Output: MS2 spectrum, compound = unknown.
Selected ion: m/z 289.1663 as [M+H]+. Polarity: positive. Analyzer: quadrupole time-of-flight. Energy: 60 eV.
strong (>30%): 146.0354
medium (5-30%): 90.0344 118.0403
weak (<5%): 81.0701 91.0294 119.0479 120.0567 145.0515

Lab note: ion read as [M+H]+, so M = 289.1663 - 1.0073 = 288.1590 Da.
Got 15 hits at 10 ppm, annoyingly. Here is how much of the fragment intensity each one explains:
C8H20N10S -1.0 ppm, 93%
C15H20N4O2 +1.4 ppm, 100%
C13H25N2O3P -4.4 ppm, 92%
C14H25ClN2O2 -5.0 ppm, 92%
C13H19F3N4 +9.9 ppm, 93%
Most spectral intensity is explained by C15H20N4O2; it sits at +1.4 ppm with RDBE 8.
Product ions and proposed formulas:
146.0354 C7H4N3O+, loss of C8H17NO
145.0515 C7H5N4+, loss of C8H16O2
118.0403 C6H4N3+, loss of C9H17NO2
Proposed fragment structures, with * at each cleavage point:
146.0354 *C(=O)c1cnn2ncccc12
118.0403 *c1cnn2ncccc12
Result: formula C15H20N4O2, SMILES CC1(C)CC(NC(=O)c2cnn3ncccc23)C(C)(C)O1
